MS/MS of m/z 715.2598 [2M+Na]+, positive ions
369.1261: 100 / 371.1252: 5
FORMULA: C18H22N2O3S
INSTRUMENT: Bruker timsTOF Pro 2
COLLISION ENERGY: 20 eV
CCS: 268.4
